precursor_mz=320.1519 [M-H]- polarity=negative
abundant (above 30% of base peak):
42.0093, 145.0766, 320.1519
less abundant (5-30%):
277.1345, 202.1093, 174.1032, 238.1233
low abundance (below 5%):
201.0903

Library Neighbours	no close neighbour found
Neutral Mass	321.1590
Candidate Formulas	C18H19N5O (+0.7 ppm), C18H27NS2 (+2.1 ppm), C16H24N3O2P (-4.5 ppm); 13 CHNOPSFCl formulas within 5 ppm
Formula	C18H19N5O
Groups	amide, benzene ring
Smiles	Cc1ccc(-n2nnnc2CNC(=O)Cc2ccccc2)cc1C
Instrument	Orbitrap ID-X
Collision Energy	NCE 20%
